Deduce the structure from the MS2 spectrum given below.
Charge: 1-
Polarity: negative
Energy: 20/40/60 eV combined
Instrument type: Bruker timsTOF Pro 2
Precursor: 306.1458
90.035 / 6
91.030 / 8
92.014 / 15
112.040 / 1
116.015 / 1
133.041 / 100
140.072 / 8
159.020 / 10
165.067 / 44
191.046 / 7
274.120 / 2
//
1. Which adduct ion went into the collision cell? [M-H]-
2. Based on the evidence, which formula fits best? C15H21N3O4
3. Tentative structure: COC(=O)Cc1cccc(NC(=O)NCCC2(O)CCC2)n1
